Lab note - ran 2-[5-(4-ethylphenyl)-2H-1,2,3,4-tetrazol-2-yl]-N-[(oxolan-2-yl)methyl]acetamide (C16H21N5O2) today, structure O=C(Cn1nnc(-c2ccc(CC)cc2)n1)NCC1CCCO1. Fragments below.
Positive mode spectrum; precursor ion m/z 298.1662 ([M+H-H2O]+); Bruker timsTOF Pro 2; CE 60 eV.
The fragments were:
LARGE (> 30 %): 91.055 [C7H7+]	118.066
MEDIUM (5–30 %): 77.040 [C6H5+]	93.071 [C7H9+]	94.067 [C6H8N+]	119.074	132.082	133.089	134.097
SMALL (≤ 5 %): 79.056 [C6H7+]	90.047 [C7H6+]	103.055 [C8H7+]	104.051 [C7H6N+]	105.071 [C8H9+]	117.058	130.066
Collision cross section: 172.5
